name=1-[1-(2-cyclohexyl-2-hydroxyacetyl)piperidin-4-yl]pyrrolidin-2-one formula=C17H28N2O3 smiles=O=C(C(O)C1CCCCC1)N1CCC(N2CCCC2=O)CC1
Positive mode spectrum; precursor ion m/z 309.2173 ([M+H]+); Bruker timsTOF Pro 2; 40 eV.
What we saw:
67.0543 (122, C5H7+), 84.0811 (713, C5H10N+), 85.0654 (114, C5H9O+), 95.0859 (520, C7H11+), 124.0761 (238, C7H10NO+), 152.1082 (419, C9H14NO+), 169.1342 (999, C9H17N2O+), 195.1145 (142, C10H15N2O2+)
Collision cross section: 174.8
